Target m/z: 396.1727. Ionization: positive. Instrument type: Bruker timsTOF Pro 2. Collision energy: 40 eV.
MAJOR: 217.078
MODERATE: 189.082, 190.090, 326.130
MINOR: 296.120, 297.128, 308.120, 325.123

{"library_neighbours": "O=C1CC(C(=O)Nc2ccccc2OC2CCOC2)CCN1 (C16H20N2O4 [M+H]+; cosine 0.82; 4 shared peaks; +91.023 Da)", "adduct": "[M+H]+", "formula": "C22H22FN3O3", "smiles": "Cc1cc(C)n(-c2ccc(C(=O)Nc3ccccc3OC3CCOC3)cc2F)n1", "name": "4-(3,5-dimethyl-1H-pyrazol-1-yl)-3-fluoro-N-[2-(oxolan-3-yloxy)phenyl]benzamide"}
